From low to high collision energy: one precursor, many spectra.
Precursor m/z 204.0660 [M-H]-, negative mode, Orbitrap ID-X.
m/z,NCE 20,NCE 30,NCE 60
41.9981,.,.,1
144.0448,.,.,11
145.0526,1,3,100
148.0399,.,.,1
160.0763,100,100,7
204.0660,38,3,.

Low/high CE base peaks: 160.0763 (C10H10NO-) / 145.0526 (C9H7NO-).
- Assigned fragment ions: 160.0763 C10H10NO-; 145.0526 C9H7NO-; 144.0448 C9H6NO-
- What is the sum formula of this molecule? C11H11NO3
- Can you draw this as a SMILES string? CC1(C)C(=O)Nc2cc(C(=O)O)ccc21
